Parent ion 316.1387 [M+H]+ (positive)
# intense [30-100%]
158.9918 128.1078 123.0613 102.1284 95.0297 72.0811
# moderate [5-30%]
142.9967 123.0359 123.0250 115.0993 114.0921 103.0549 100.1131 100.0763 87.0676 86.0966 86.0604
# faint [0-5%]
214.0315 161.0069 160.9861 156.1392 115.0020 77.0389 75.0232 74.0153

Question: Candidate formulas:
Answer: C15H22FNO3S (+3.1 ppm), C9H23FN5O2PS (+6.4 ppm), C12H26FNO3S2 (-7.6 ppm), C13H22ClN5S (+9.5 ppm); 35 CHNOPSFCl formulas within 10 ppm
Question: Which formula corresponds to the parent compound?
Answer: C15H22FNO3S
Question: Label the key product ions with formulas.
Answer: 158.9918 C6H4FO2S+; 128.1078 C7H14NO+; 102.1284 C6H16N+; 95.0297 C6H4F+; 72.0811 C4H10N+
Question: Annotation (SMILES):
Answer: CCCN(CCC)C(=O)C(C)S(=O)(=O)c1ccc(F)cc1
Question: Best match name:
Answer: 2-(4-fluorobenzenesulfonyl)-N,N-dipropylpropanamide
Question: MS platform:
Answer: Bruker timsTOF Pro 2
Question: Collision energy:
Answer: 40 eV
Question: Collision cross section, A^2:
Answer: 167.3
